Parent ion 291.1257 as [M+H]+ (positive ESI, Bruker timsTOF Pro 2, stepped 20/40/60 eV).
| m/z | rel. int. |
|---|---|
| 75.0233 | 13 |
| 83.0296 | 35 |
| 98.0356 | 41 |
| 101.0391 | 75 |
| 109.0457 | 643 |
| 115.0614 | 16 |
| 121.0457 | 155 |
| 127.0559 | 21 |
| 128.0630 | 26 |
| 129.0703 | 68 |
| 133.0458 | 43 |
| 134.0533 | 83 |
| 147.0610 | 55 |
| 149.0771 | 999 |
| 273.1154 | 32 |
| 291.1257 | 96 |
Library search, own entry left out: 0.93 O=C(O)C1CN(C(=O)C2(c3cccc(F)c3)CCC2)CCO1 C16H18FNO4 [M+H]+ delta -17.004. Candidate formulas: C15H19N2O2P (0.0 ppm), C13H22O5S (-1.3 ppm), C14H15FN4O2 (+1.8 ppm), C9H18N6O3S (+8.0 ppm), C11H19FN4O2S (-9.8 ppm); 31 CHNOPSFCl formulas within 10 ppm. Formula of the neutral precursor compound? C14H15FN4O2. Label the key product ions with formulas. 149.0771 C10H10F+; 121.0457 C8H6F+; 109.0457 C7H6F+. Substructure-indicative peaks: 109.0457 = fluorobenzyl. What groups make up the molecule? amide, benzene ring, aryl fluoride. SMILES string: O=C(NCc1n[nH]c(=O)[nH]1)C1(c2cccc(F)c2)CCC1. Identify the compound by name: 1-(3-fluorophenyl)-N-[(5-oxo-4,5-dihydro-1H-1,2,4-triazol-3-yl)methyl]cyclobutane-1-carboxamide.
